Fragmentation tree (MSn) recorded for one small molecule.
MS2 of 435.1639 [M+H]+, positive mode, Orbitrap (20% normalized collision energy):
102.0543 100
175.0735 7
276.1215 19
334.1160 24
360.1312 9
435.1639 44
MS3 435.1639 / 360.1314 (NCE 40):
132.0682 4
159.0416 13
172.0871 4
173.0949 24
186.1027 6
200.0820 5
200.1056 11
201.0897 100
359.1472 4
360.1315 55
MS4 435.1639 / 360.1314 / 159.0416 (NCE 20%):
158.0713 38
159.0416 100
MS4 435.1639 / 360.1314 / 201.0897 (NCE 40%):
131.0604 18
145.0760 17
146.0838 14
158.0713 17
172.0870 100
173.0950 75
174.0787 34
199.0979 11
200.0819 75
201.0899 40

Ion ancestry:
C21H22F3N4O3+, minus C2H5NO2 gives C19H17F3N3O+, minus C11H11N3O gives C8H6F3+
C21H22F3N4O3+, minus C2H5NO2 gives C19H17F3N3O+, minus C8H6F3 gives C11H11N3O+
- Formula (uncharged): C21H21F3N4O3
- Structure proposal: Cc1nc2ccc(NCc3cccc(C(F)(F)F)c3)cc2n(CCNC(=O)CO)c1=O
